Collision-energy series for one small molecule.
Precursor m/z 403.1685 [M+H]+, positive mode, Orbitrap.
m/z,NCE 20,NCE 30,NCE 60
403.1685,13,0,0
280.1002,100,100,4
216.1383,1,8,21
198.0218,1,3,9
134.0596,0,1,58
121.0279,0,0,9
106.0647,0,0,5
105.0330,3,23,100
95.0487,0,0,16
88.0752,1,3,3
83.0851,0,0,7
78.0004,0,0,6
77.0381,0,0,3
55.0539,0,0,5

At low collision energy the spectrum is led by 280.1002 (C14H18NO3S+); at high energy, 105.0330 (C7H5O+) takes over.
Question: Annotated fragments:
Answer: 280.1002 C14H18NO3S+; 134.0596 C8H8NO+; 105.0330 C7H5O+; 95.0487 C6H7O+
Question: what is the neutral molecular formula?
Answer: C21H26N2O4S
Question: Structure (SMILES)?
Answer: COc1ccccc1NC(=O)c1ccc(S(=O)(=O)N(C)C2CCCCC2)cc1
Question: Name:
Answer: 4-[cyclohexyl(methyl)sulfamoyl]-N-(2-methoxyphenyl)benzamide
